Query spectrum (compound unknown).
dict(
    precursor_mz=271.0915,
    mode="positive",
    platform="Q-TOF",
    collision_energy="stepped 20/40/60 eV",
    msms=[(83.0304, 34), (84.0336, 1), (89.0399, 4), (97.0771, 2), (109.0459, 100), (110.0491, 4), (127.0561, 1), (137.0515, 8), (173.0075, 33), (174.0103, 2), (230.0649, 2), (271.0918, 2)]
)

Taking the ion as [M+H]+, the neutral mass is 271.0915 - 1.0073 = 270.0842 Da.
formula_candidates=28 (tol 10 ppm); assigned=C12H15FN2O2S; error=+1.5 ppm; rdbe=6
Explained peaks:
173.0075 C7H6FO2S+, loss of C5H10N2
109.0459 C7H6F+, loss of C5H10N2O2S; fluorobenzyl
Portions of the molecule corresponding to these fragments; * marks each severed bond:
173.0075 *S(=O)(=O)c1ccc(C)c(F)c1
109.0459 *c1ccc(C)c(F)c1
Identified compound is N-(2-cyanoethyl)-N-ethyl-3-fluoro-4-methylbenzene-1-sulfonamide; C12H15FN2O2S; CCN(CCC#N)S(=O)(=O)c1ccc(C)c(F)c1
Remember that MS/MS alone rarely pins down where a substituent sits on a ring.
